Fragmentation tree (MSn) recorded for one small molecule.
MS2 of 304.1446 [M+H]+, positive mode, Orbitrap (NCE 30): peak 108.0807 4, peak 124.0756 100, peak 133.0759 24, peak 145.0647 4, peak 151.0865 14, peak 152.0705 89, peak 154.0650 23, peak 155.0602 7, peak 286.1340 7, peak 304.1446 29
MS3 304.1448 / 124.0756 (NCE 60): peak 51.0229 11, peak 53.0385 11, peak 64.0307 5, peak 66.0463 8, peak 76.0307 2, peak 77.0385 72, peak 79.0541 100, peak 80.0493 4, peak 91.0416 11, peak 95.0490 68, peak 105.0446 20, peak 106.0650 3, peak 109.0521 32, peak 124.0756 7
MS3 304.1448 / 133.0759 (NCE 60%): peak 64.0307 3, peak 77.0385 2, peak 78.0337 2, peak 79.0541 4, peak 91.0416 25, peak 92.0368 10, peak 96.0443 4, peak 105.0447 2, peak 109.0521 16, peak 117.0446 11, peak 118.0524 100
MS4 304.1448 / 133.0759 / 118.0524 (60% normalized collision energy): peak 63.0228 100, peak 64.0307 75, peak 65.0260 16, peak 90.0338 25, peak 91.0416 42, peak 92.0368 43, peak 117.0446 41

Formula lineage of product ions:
C19H18N3O+, minus C11H9NO gives C8H9N2+, minus CH3 gives C7H6N2+
formula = C19H17N3O
smiles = CCc1ccc(C(=O)NN=Cc2ccc3ccccc3c2)nc1
